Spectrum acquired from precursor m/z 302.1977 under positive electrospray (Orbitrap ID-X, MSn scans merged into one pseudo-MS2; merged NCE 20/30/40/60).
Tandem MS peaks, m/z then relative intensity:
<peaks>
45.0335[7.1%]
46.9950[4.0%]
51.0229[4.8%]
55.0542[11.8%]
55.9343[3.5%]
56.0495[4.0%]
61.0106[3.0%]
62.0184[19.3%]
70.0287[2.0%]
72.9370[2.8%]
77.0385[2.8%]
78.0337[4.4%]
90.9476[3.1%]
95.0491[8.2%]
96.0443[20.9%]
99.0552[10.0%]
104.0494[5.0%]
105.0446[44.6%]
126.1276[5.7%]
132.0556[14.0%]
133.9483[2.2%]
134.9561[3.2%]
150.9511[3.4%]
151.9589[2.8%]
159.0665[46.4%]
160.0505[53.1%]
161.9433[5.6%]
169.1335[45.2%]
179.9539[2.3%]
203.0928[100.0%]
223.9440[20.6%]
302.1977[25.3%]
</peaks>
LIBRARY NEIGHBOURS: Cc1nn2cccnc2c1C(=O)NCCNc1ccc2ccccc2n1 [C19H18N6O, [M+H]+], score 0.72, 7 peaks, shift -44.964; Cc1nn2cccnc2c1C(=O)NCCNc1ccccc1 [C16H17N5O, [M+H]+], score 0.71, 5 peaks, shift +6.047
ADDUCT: [M+H]+
NEUTRAL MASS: 301.1903
CANDIDATE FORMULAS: C16H23N5O (+0.5 ppm), C16H31NS2 (+2.1 ppm), C13H24FN5O2 (-3.3 ppm), C11H23F4N5 (+4.9 ppm), C14H28N3O2P (-4.9 ppm); 7 CHNOPSFCl formulas within 5 ppm
FORMULA: C16H23N5O
FRAGMENTS: 203.0928 C10H11N4O+; 169.1335 C9H17N2O+; 160.0505 C8H6N3O+; 159.0665 C8H7N4+; 132.0556 C7H6N3+; 99.0552 C4H7N2O+; 96.0443 C5H6NO+; 55.0542 C4H7+
GROUPS: amide, tertiary amine, pyridine, piperidine, pyrazole
SMILES: CC1CCCN(CCNC(=O)c2c(N)nn3ccccc23)C1
